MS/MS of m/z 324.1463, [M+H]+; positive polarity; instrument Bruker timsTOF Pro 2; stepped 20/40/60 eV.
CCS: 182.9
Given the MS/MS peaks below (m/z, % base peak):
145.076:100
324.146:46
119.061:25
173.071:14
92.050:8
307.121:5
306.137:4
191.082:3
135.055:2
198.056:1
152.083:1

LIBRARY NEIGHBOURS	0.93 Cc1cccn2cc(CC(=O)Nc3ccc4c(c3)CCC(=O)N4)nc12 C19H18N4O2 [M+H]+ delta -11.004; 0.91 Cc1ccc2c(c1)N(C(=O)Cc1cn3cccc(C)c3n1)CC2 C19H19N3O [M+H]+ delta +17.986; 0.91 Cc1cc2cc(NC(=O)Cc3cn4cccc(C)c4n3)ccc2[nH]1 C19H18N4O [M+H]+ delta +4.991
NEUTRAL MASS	323.1382
FORMULA	C17H17N5O2
PRECURSOR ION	C17H18N5O2+
NAME	N-[4-(carbamoylamino)phenyl]-2-{8-methylimidazo[1,2-a]pyridin-2-yl}acetamide
SMILES	Cc1cccn2cc(CC(=O)Nc3ccc(NC(N)=O)cc3)nc12
